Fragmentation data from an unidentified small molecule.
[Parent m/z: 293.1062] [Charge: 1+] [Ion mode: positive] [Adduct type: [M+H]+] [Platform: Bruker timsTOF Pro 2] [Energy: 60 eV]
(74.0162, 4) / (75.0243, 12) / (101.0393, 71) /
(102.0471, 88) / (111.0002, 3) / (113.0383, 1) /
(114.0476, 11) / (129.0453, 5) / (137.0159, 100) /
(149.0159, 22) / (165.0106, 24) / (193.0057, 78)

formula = C15H17ClN2O2
smiles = Cc1c(C(=O)N2CCCC(N)C2)oc2ccc(Cl)cc12
